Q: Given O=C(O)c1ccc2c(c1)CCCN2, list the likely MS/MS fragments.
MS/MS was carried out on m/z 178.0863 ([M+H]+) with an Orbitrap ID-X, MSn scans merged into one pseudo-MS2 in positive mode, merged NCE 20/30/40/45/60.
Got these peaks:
m/z: 150.055,178.086,95.049,94.065,104.049,122.060,106.065,77.038,86.003,132.081,79.054,51.023
Rel. Int.: 100,49,17,10,9,9,9,9,5,4,4,3
